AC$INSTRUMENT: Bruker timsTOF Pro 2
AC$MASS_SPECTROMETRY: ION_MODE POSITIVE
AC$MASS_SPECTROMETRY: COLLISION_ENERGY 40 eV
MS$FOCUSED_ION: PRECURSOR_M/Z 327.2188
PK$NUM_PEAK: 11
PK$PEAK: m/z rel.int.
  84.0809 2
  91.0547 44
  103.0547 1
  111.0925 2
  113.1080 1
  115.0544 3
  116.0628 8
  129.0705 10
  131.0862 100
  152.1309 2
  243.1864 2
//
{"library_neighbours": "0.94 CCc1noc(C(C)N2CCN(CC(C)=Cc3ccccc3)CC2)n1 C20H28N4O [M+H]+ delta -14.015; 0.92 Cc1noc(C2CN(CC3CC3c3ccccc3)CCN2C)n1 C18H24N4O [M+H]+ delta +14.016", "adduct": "[M+H]+", "neutral_mass": "326.2107", "formula": "C19H26N4O", "precursor_ion": "C19H27N4O+", "fragments": "131.0862 C10H11+, 129.0705 C10H9+, 91.0547 C7H7+", "diagnostic_ions": "91.0547 = benzyl/tropylium", "smiles": "n1oc(C(C)N2CCN(CC(C)=Cc3ccccc3)CC2)nc1C"}
